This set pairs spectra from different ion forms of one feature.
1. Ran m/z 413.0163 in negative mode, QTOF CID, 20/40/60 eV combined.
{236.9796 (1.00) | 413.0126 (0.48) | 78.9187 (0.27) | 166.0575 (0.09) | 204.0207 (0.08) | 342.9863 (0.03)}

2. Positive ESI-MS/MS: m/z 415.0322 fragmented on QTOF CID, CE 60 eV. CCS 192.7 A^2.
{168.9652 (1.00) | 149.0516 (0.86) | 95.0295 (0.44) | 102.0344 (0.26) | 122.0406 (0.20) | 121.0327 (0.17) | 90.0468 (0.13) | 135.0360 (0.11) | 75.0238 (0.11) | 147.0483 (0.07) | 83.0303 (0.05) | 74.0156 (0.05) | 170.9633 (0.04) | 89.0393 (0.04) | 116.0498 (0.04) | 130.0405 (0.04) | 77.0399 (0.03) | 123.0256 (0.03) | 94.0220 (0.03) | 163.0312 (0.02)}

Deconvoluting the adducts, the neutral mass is 414.0236 from 413.0163 as [M-H]-, 414.0249 from 415.0322 as [M+H]+.
1. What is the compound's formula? C17H12BrFN6O
2. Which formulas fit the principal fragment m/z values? from the [M+H]+ precursor, 168.9652 C7H6Br+; 149.0516 C8H6FN2+; 135.0360 C7H4FN2+; 95.0295 C6H4F+
3. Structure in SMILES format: Fc1ccccc1-c1noc(Cn2nnnc2Cc2ccc(Br)cc2)n1
